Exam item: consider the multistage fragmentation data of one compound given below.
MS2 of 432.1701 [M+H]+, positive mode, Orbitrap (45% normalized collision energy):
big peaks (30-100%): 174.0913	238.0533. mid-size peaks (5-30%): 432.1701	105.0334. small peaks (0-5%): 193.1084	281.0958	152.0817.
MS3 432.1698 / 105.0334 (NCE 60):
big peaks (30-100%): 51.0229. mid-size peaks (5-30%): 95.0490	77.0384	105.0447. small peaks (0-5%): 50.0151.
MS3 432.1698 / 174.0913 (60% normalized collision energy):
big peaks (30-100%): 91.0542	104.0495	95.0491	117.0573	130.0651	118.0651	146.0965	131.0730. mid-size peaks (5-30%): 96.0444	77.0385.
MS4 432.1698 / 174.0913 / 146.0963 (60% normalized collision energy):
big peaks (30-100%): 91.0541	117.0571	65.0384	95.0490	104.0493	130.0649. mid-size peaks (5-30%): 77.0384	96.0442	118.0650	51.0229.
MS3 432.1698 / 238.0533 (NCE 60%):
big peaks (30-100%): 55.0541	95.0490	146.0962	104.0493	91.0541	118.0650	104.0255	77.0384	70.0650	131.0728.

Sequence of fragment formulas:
C20H26N5O4S+, minus C13H21N5O3S gives C7H5O+
C20H26N5O4S+, minus C9H14N4O3S gives C11H12NO+, minus CO gives C10H12N+
C20H26N5O4S+, minus C9H14N4O gives C11H12NO3S+
Give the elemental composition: C20H25N5O4S. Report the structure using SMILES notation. C(=O)(c1ccc(S(=O)(=O)N2CCCC2)cc1)N1CCN(c2ccc(OC)nn2)CC1.
